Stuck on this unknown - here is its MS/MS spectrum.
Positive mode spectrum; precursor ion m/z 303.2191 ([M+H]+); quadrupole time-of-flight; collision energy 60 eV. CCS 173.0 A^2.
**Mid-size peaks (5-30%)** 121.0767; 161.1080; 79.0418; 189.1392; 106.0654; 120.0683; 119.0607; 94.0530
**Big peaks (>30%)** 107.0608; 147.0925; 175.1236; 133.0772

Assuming [M+H]+, what neutral mass results? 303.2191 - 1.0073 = 302.2118 Da.
9 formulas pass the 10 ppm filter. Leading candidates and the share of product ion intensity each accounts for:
C14H27FN4O2 +0.1 ppm, 18%
C15H31N2O2P -1.6 ppm, 9%
C17H26N4O +3.8 ppm, 100%
C10H23FN10 +8.9 ppm, 69%
Best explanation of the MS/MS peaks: C17H26N4O (+3.8 ppm, RDBE 7).
Annotated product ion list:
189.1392 C12H17N2+, loss of C5H10N2O
175.1236 C11H15N2+, loss of C6H12N2O
161.1080 C10H13N2+, loss of C7H14N2O
147.0925 C9H11N2+, loss of C8H16N2O
133.0772 C8H9N2+, loss of C9H18N2O
121.0767 C7H9N2+, loss of C10H18N2O
107.0608 C6H7N2+, loss of C11H20N2O
106.0654 C7H8N+, loss of C10H19N3O
79.0418 C5H5N+, loss of C12H22N3O
Explained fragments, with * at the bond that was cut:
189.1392 *CCC1CCN(c2ccncc2)CC1
175.1236 *CC1CCN(c2ccncc2)CC1
161.1080 *C1CCN(c2ccncc2)CC1
147.0925 *CCN(CC*)c1ccncc1
Best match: CN(CCC1CCN(c2ccncc2)CC1)C1CCNC1=O [C17H26N4O]
